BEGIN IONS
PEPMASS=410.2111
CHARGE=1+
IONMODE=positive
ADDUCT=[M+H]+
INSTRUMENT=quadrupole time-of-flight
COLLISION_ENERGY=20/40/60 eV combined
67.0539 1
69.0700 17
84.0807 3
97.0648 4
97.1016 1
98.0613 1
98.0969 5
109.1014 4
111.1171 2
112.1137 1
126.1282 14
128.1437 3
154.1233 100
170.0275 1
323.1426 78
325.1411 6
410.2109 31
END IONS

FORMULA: C20H31N3O4S
SMILES: CC1CCCC(C)N(C(=O)NCc2ccccc2S(=O)(=O)N2CCOCC2)C1
